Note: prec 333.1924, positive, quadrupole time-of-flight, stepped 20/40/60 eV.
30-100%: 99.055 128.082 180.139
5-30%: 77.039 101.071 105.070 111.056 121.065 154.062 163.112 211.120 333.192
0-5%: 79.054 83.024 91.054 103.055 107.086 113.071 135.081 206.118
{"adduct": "[M+H]+", "candidate_formulas": "C17H24N4O3 (+0.9 ppm), C17H32O2S2 (+2.3 ppm), C13H28F3N2O2P (+3.2 ppm), C12H25ClN8O (+3.4 ppm); 25 CHNOPSFCl formulas within 10 ppm", "formula": "C17H24N4O3", "diagnostic_ions": "77.039 = phenyl", "groups": "urea; benzene ring", "smiles": "Cc1noc(CCNC(=O)NC(C)COc2c(C)cccc2C)n1"}
